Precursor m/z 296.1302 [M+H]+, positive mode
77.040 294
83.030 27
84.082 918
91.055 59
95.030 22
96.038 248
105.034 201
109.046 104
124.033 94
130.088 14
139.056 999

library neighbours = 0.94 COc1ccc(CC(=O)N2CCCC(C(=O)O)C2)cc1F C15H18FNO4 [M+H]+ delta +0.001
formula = C15H18FNO4
rdbe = 7
groups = carboxylic acid; amide; methoxy; benzene ring; piperidine; aryl fluoride
smiles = COc1ccc(CC(=O)N2CCCCC2C(=O)O)cc1F
instrument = Bruker timsTOF Pro 2
collision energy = 60 eV
ccs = 168.2
